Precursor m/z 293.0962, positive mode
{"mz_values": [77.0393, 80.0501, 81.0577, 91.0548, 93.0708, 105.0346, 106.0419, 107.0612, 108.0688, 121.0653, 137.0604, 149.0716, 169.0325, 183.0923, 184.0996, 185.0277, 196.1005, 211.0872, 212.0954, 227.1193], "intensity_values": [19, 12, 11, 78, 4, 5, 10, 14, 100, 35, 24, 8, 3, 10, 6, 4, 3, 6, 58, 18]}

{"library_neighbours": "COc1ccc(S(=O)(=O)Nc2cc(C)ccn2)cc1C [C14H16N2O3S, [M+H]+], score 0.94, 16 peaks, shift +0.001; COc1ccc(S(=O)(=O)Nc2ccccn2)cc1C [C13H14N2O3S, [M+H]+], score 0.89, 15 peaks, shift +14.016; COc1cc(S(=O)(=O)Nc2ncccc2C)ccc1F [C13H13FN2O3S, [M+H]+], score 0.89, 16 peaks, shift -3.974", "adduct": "[M+H]+", "neutral_mass": "292.0882", "formula": "C14H16N2O3S", "fragments": "121.0653 C8H9O+, 108.0688 C6H8N2+, 107.0612 C6H7N2+, 91.0548 C7H7+, 77.0393 C6H5+", "smiles": "COc1ccc(S(=O)(=O)Nc2ncccc2C)cc1C", "instrument": "Bruker timsTOF Pro 2", "collision_energy": "40 eV", "ccs": "165.7"}
